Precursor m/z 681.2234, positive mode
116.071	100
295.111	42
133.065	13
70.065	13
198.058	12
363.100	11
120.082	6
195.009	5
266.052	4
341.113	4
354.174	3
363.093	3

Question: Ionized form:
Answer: [2M+H]+
Question: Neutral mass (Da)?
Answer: 340.1093
Question: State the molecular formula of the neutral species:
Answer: C15H20N2O5S
Question: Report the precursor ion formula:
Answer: C30H41N4O10S2+
Question: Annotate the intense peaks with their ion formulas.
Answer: 295.111 C14H19N2O3S+, 198.058 C9H12NO2S+, 133.065 C9H9O+, 120.082 C8H10N+, 116.071 C5H10NO2+, 70.065 C4H8N+
Question: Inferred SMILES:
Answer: CNS(=O)(=O)c1ccc(CCC(=O)N2CCCC2C(=O)O)cc1
Question: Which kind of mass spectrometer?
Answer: Bruker timsTOF Pro 2
Question: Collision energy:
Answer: 60 eV
Question: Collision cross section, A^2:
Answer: 234.8
